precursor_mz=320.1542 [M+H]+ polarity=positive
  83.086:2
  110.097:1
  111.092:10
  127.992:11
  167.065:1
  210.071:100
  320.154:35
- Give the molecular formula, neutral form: C15H21N5OS
- Which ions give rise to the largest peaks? 210.071 C9H12N3OS+; 127.992 C3H2N3OS+; 111.092 C6H11N2+
- Canonical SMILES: N#CCCN(C(=O)Nc1nnc(C2CCCCC2)s1)C1CC1
- MS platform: Bruker timsTOF Pro 2
- Which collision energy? stepped 20/40/60 eV
- Collision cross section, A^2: 180.2
